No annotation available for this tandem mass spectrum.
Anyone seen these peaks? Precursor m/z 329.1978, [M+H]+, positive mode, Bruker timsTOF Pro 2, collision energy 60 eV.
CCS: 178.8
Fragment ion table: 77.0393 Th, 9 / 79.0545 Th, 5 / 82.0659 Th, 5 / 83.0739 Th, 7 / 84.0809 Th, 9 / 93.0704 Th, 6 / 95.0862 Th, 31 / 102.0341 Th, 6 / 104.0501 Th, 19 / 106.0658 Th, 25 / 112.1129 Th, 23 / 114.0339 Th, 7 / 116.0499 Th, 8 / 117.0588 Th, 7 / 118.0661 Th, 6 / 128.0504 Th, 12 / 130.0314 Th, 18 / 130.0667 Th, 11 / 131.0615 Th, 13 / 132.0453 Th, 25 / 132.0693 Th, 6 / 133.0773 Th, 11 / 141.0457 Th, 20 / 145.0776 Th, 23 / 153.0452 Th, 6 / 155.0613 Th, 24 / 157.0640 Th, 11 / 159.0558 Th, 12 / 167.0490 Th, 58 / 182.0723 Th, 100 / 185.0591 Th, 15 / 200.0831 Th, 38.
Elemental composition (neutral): C18H24N4O2. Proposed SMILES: CCC1(CO)CCCN1C(=O)Nc1cn(C)nc1-c1ccccc1. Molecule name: 2-ethyl-2-(hydroxymethyl)-N-(1-methyl-3-phenyl-1H-pyrazol-4-yl)pyrrolidine-1-carboxamide.
